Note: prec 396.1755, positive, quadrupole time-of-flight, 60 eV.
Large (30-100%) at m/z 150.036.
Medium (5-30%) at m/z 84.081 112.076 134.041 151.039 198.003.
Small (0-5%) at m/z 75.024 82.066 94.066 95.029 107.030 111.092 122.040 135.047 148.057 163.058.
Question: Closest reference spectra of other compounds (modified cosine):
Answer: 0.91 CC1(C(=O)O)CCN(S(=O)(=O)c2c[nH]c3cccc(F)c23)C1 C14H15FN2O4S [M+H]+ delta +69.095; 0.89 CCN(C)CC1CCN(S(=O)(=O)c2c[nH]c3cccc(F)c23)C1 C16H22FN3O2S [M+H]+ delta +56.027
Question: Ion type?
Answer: [M+H]+
Question: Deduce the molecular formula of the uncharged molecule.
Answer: C19H26FN3O3S
Question: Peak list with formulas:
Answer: 198.003 C8H5FNO2S+, 134.041 C8H5FN+, 112.076 C6H10NO+, 84.081 C5H10N+, 82.066 C5H8N+
Question: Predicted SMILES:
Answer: C1CC(C(=O)NC(C)C(C)C)CCN1S(=O)(=O)c1c[nH]c2cccc(F)c12
